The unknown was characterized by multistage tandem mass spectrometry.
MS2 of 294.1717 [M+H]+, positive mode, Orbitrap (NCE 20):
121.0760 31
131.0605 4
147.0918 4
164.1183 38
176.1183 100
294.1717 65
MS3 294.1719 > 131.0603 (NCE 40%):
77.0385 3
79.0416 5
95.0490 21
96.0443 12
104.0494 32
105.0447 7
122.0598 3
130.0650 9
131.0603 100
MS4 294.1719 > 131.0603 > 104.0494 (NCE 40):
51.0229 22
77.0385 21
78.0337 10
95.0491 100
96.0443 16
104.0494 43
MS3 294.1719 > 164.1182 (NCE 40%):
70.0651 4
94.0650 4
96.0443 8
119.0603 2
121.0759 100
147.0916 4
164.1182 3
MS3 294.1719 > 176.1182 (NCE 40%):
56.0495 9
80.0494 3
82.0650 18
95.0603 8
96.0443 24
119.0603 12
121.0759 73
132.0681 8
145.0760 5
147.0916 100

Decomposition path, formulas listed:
C17H20N5+ -(C9H13N3)-> C8H7N2+ -(CHN)-> C7H6N+
C17H20N5+ -(C8H6N2)-> C9H14N3+
C17H20N5+ -(C7H6N2)-> C10H14N3+
Molecular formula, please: C17H19N5. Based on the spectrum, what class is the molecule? Diazinanes / Piperazines. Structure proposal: c1ccc(N2CCN(Cc3nc4ccccc4[nH]3)CC2)nc1.
